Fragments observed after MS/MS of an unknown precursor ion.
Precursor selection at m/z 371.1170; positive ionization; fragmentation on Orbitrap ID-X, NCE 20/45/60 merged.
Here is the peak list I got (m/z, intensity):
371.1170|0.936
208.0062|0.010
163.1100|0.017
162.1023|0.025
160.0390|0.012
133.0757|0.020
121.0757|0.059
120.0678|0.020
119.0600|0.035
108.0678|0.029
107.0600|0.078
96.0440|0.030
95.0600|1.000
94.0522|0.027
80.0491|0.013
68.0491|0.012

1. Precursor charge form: [M+H]+
2. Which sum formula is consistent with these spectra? C18H18N4O3S
3. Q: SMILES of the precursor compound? O=c1ccc2cc(S(=O)(=O)N3CCN(c4ccccn4)CC3)ccc2[nH]1
4. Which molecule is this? 6-{[4-(PYRIDIN-2-YL)PIPERAZIN-1-YL]SULFONYL}-1,2-DIHYDROQUINOLIN-2-ONE
